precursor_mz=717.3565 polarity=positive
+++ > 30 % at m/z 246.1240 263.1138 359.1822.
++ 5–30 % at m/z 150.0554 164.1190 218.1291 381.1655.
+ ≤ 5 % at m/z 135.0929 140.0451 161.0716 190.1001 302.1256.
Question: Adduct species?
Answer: [2M+H]+
Question: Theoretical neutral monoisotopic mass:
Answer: 358.1753
Question: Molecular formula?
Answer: C17H22N6O3
Question: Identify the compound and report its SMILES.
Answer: Cc1c(C2C(C(=O)N(C)Cc3ncon3)CC(=O)N2C2CC2)cnn1C
Question: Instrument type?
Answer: Bruker timsTOF Pro 2
Question: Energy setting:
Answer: stepped 20/40/60 eV
Question: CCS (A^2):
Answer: 267.9
